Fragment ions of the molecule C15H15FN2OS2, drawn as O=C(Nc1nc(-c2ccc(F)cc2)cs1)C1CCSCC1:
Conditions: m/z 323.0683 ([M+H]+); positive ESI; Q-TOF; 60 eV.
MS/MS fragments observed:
67.055 4 | 73.011 4 | 99.026 7 | 101.043 100 | 109.046 62 | 124.056 9 | 129.038 3 | 135.049 7 | 141.017 5 | 153.018 34 | 168.028 15 | 195.039 47
CCS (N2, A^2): 176.6
